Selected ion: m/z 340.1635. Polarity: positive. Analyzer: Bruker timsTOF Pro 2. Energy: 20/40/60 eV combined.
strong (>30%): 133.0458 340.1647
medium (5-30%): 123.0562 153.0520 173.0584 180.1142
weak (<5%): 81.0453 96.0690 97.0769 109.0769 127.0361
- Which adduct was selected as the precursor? [M+H]+
- Which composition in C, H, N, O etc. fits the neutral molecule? C17H20F3N3O
- What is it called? N-ethyl-1,3-dimethyl-N-{2-[4-(trifluoromethyl)phenyl]ethyl}-1H-pyrazole-5-carboxamide
- Tentative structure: CCN(CCc1ccc(C(F)(F)F)cc1)C(=O)c1cc(C)nn1C
